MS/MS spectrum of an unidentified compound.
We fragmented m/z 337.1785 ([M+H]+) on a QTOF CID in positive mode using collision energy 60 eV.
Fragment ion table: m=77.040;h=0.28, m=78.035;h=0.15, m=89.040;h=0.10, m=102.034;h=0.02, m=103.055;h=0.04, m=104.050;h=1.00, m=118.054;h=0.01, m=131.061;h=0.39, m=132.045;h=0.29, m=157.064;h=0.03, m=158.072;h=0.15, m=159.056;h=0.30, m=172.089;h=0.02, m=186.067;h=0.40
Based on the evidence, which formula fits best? C18H20N6O. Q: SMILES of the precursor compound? Cc1cc(C(=O)N2CCCC(n3cccn3)C2)ccc1-n1cncn1.
